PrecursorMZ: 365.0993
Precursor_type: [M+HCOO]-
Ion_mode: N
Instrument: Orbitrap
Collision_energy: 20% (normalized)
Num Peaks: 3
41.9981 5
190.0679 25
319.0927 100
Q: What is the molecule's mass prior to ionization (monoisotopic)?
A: 320.1006
Q: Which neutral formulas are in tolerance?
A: C13H18F2N2O3S (+1.5 ppm), C10H23Cl2FN4S (+2.0 ppm), C12H17FN2O7 (-2.8 ppm), C11H20F3O5P (+3.3 ppm), C9H17F4N4O2P (-4.5 ppm); 38 CHNOPSFCl formulas within 5 ppm
Q: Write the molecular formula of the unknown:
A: C13H18F2N2O3S
Q: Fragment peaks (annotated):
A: 319.0927 C13H17F2N2O3S-; 41.9981 CNO-
Q: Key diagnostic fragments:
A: 41.9981 = cyanate
Q: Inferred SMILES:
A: COCc1ncc(C(=O)NCC2(O)CCC(F)(F)CC2)s1
